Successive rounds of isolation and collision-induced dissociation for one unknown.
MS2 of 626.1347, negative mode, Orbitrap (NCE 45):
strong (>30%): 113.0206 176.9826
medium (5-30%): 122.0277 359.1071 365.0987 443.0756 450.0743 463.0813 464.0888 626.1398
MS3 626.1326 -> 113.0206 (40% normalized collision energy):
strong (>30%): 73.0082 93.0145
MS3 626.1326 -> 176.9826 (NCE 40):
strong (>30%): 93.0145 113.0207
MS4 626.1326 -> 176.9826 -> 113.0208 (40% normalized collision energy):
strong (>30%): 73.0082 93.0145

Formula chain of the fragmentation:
C29H26F2N5O5S2- -(C23H23N5O5S2)-> C6H3F2-
C29H26F2N5O5S2- -(C23H23N5O3S)-> C6H3F2O2S- -(O2S)-> C6H3F2-
ADDUCT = [M-H]-
FORMULA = C29H27F2N5O5S2
SMILES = c1cc(F)cc(F)c1S(=O)(=O)Nc1cc(-c2ccc3nccc(C#CCN4CCN(S(C)(=O)=O)CC4)c3c2)cnc1OC
